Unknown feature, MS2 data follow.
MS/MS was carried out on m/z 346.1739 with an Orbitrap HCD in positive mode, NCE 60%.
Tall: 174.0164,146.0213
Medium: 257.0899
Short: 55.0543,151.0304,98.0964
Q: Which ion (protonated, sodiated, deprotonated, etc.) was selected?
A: [M+H]+
Q: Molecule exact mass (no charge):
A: 345.1664
Q: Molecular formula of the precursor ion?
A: C16H23F3N3O2+
Q: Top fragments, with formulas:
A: 257.0899 C12H12F3N2O+, 174.0164 C7H3F3NO+, 146.0213 C6H3F3N+, 55.0543 C4H7+
Q: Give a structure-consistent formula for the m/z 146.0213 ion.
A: C6H3F3N+
Q: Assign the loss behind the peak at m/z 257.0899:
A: C4H11NO
Q: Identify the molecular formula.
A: C16H22F3N3O2
Q: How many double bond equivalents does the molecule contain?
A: 6
Q: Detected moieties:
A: amide, alcohol, tertiary amine, pyridine, piperazine, trifluoromethyl
Q: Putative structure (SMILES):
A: CC1CN(C(=O)c2ccncc2C(F)(F)F)CCN1CC(C)(C)O
